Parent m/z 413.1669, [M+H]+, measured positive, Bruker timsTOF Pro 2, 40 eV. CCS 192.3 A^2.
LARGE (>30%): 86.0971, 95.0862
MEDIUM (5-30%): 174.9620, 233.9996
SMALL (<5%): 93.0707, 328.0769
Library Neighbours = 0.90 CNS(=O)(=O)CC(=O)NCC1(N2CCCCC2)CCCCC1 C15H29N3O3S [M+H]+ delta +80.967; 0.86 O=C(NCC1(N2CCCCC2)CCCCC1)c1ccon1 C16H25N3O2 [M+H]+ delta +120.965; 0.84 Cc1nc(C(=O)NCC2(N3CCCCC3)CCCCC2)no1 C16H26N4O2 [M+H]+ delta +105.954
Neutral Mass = 412.1587
Formula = C20H29ClN2O3S
Fragments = 233.9996 C8H9ClNO3S+; 174.9620 C6H4ClO2S+; 95.0862 C7H11+; 86.0971 C5H12N+
Smiles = O=C(CS(=O)(=O)c1ccc(Cl)cc1)NCC1(N2CCCCC2)CCCCC1
